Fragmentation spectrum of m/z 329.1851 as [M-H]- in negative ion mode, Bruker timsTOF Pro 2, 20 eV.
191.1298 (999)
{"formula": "C15H22N8O", "fragments": "191.1298 C10H15N4-", "smiles": "Cn1cnc(CNC(=O)N2CCCC(c3n[nH]c(C4CC4)n3)C2)n1"}
